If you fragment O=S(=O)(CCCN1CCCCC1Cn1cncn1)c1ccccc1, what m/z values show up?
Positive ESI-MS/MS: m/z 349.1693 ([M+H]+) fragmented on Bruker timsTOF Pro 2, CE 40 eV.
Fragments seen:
**+++ [over 30%]** 141.0009 [C6H5O2S+] / 183.0481 [C9H11O2S+] / 280.1371 [C15H22NO2S+]
**++ [5 to 30%]** 77.0387 [C6H5+] / 125.0059 [C6H5OS+] / 138.1282 [C9H16N+] / 185.0454 / 226.0904 [C11H16NO2S+]
**+ [up to 5%]** 96.0812 [C6H10N+] / 97.0886 [C6H11N+] / 110.0966 [C7H12N+] / 142.9983 / 212.0741 [C10H14NO2S+] / 238.0897 [C12H16NO2S+] / 266.1214 [C14H20NO2S+] / 282.1359
CCS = 176.1
